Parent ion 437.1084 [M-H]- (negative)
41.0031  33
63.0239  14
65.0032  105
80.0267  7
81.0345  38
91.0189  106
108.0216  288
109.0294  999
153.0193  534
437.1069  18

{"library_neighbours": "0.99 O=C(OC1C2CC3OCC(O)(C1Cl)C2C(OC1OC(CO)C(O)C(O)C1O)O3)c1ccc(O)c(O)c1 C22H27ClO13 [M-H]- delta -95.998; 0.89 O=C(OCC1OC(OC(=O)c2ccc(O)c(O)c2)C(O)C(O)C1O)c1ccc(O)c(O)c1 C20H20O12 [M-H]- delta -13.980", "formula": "C20H22O11", "fragments": "153.0193 C7H5O4-; 109.0294 C6H5O2-; 108.0216 C6H4O2-; 91.0189 C6H3O-; 81.0345 C5H5O-; 65.0032 C4HO-; 41.0031 C2HO-", "name": "Oreganol", "smiles": "O=C(OCc1ccc(OC2OC(CO)C(O)C(O)C2O)c(O)c1)c1ccc(O)c(O)c1", "instrument": "Orbitrap ID-X, MSn scans merged into one pseudo-MS2", "collision_energy": "NCE 20/30/40/60 merged"}
